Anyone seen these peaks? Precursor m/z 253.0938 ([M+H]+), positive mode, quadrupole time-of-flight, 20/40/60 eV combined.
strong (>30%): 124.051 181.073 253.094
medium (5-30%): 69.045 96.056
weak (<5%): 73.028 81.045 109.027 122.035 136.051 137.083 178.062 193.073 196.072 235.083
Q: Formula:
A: C10H12N4O4
Q: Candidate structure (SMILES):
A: Cn1c(=O)c2c(ncn2CCC(=O)O)n(C)c1=O
